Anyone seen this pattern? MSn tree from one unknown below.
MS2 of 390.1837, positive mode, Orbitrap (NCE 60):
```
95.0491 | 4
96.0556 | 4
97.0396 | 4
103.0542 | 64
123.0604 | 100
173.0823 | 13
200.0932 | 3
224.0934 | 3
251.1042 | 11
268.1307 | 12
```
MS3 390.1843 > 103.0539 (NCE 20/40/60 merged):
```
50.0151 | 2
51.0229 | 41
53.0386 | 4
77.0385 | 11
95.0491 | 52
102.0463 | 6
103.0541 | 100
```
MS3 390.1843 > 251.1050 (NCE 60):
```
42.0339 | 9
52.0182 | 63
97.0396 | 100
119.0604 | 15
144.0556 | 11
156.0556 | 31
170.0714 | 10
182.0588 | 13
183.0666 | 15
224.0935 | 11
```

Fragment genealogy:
C21H21FN7+ -(C13H14FN7)-> C8H7+
C21H21FN7+ -(C8H10FN)-> C13H11N6+
ADDUCT	[M+H]+
FORMULA	C21H20FN7
SMILES	CC(Nc1cc(-c2cnn(C)c2)cc(Nc2cnccn2)n1)c1ccc(F)cc1
NAME	ilginatinib
